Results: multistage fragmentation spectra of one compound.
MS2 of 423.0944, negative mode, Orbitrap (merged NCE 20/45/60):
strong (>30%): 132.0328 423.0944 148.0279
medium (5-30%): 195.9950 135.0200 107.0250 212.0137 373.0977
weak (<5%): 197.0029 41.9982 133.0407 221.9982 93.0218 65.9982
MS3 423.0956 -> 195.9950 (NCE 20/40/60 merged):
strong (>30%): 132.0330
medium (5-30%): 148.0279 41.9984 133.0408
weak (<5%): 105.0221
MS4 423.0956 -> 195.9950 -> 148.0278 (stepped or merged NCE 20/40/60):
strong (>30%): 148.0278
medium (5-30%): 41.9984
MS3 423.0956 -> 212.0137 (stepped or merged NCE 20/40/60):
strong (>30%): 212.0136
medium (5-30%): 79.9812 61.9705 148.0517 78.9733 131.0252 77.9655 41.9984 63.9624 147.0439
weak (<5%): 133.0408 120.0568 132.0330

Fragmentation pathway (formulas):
C18H17F2N4O4S- -(C11H13F2N2O)-> C7H4N2O3S- -(OS)-> C7H4N2O2-
C18H17F2N4O4S- -(C11H11F2NO)-> C7H6N3O3S-
Adduct	[M-H]-
Formula	C18H18F2N4O4S
Smiles	O=c1[nH]c2ccc(S(=O)(=O)N3CCN(c4ccccc4OC(F)F)CC3)cc2[nH]1
